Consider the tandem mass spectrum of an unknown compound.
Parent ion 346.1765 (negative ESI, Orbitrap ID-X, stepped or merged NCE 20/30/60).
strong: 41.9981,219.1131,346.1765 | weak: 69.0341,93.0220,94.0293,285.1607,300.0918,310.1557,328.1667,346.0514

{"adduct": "[M-H]-", "precursor_ion": "C18H24N3O4-", "fragments": "310.1557 C18H20N3O2-, 219.1131 C12H15N2O2-, 41.9981 CNO-", "neutral_losses": "H4O2 (two waters) to 310.1557", "formula": "C18H25N3O4", "rdbe": "8", "name": "1-[2-(cyclohexyloxy)pyridine-4-carbonyl]-4-hydroxypiperidine-4-carboxamide", "smiles": "OC1(C(N)=O)CCN(C(=O)c2ccnc(OC3CCCCC3)c2)CC1"}
